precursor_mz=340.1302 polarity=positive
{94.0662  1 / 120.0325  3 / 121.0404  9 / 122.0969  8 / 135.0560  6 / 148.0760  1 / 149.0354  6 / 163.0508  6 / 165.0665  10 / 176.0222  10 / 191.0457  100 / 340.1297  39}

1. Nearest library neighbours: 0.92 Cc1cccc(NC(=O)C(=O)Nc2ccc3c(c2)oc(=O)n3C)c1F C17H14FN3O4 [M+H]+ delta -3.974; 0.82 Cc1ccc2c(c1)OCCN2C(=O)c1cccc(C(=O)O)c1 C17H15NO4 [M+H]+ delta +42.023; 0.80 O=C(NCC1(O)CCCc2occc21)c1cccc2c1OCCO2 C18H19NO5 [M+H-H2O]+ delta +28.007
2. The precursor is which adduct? [M+H]+
3. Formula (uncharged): C18H17N3O4
4. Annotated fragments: 191.0457 C9H7N2O3+; 165.0665 C8H9N2O2+; 163.0508 C8H7N2O2+; 149.0354 C7H5N2O2+; 135.0560 C7H7N2O+; 122.0969 C8H12N+; 121.0404 C6H5N2O+
5. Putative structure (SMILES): CCc1ccccc1NC(=O)C(=O)Nc1ccc2c(c1)oc(=O)n2C
6. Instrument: Bruker timsTOF Pro 2
7. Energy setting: 20/40/60 eV combined
8. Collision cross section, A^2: 192.6
